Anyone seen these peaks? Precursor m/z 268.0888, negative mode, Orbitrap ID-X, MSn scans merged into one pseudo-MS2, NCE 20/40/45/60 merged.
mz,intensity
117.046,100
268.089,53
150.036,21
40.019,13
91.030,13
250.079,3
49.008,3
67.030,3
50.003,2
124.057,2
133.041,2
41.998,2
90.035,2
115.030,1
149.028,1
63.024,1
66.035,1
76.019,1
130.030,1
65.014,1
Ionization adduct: [M-H]-
MolecularFormula: C15H12FN3O
Which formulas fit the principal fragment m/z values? 250.079 C15H9FN3-; 150.036 C8H5FNO-; 117.046 C7H5N2-
Q: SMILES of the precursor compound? Cc1cc(F)ccc1NC(=O)c1ccc2nccn2c1
